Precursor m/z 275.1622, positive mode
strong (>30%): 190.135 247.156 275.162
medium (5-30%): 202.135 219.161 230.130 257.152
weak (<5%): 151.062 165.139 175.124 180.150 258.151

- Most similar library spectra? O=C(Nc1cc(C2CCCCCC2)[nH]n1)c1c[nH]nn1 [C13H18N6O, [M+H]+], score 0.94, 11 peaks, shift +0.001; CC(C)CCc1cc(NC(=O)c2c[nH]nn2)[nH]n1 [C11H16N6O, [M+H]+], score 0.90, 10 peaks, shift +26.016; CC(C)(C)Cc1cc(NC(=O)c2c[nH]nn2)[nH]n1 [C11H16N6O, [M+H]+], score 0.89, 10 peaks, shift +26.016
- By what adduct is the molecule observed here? [M+H]+
- Computed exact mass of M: 274.1542
- Candidate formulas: C12H22F4O2 (-2.4 ppm), C13H18N6O (+2.6 ppm), C15H27ClS (+9.9 ppm); 15 CHNOPSFCl formulas within 10 ppm
- Empirical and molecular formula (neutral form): C13H18N6O
- Structure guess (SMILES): O=C(Nc1cc(CC2CCCCC2)n[nH]1)c1c[nH]nn1
- Instrument: Bruker timsTOF Pro 2
- Energy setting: 20 eV
- CCS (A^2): 172.6
